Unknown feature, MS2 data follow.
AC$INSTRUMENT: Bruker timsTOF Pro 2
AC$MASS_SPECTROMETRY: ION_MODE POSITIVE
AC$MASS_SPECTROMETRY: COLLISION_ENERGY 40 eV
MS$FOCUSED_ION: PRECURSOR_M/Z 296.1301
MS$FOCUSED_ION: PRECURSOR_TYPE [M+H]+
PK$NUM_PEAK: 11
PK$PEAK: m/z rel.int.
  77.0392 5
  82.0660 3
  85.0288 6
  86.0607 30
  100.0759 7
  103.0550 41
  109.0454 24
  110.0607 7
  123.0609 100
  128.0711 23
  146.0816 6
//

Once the [M+H]+ adduct is accounted for, M = 296.1301 - 1.0073 = 295.1228 Da.
Candidates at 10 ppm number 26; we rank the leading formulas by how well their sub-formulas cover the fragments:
C15H18FNO4 +2.8 ppm, 100%
C13H15F2N5O -5.6 ppm, 86%
C8H15F2N7O3 +8.1 ppm, 84%
m/z 146.0816 cannot arise from C13H15F2N5O, but from C15H18FNO4 it is readily C6H12NO3+.
The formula C15H18FNO4 best accounts for the observed fragments, at +2.8 ppm and RDBE 7.
Reading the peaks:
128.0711 C6H10NO2+, loss of C9H9FO2
123.0609 C8H8F+, loss of C7H11NO4
109.0454 C7H6F+, loss of C8H13NO4; fluorobenzyl
100.0759 C5H10NO+, loss of C10H9FO3; methylene-morpholinium
86.0607 C4H8NO+, loss of C11H11FO3
Structural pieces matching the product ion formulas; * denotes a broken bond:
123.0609 *CCc1ccccc1F
109.0454 *Cc1ccccc1F
100.0759 *CC1CN(*)CCO1
86.0607 *C1CN(*)CCO1
On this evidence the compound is 2-{4-[3-(2-fluorophenyl)propanoyl]morpholin-2-yl}acetic acid (C15H18FNO4), SMILES O=C(O)CC1CN(C(=O)CCc2ccccc2F)CCO1.
